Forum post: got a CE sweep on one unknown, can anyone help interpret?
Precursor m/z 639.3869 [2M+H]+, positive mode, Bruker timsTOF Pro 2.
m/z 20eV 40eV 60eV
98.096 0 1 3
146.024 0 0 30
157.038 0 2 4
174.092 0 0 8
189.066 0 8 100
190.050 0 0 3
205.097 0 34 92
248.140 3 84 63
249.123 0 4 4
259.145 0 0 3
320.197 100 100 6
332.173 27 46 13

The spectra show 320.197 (C17H26N3O3+) as the strongest signal at low energy, with 189.066 (C10H9N2O2+) taking its place at high energy.
formula: C17H25N3O3
smiles: CC(C)NC(=O)Nc1cccc(C(=O)N2CCOCC2(C)C)c1
